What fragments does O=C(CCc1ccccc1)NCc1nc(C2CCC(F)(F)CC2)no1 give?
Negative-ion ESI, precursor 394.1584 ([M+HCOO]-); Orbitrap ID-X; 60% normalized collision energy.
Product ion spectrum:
strong (>30%): 44.9976
medium (5-30%): 41.9979 71.0243 148.0755
